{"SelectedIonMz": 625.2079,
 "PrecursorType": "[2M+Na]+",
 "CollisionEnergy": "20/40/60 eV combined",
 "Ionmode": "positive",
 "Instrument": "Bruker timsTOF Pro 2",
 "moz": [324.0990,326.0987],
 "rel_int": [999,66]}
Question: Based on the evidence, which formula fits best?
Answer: C12H19N3O4S
Question: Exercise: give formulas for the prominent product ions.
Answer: 324.0990 C12H19N3NaO4S+
